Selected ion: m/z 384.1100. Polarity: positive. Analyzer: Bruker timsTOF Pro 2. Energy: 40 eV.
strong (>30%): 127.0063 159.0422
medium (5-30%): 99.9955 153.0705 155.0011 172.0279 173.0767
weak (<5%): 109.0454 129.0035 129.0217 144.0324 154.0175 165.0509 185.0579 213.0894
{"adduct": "[M+H]+", "candidate_formulas": "C10H18FN7O6S (+1.0 ppm), C18H17ClF3N3O (+3.9 ppm), C19H10FN9 (-4.2 ppm); 139 CHNOPSFCl formulas within 10 ppm", "formula": "C18H17ClF3N3O", "smiles": "Cc1ncc(Cl)c(C(=O)NC2CCCC2c2ccccc2C(F)(F)F)n1"}
